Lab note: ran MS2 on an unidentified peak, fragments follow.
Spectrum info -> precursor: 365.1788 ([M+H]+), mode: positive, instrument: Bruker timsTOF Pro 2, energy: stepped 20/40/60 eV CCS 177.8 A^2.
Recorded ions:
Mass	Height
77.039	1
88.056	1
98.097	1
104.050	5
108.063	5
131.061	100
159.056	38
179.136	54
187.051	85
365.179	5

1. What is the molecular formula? C18H22F2N4O2
2. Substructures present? amide; tertiary amine; benzene ring; piperazine
3. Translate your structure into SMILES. CCC1CN(C(=O)Cn2c(=O)cnc3ccccc32)CCN1CC(F)F
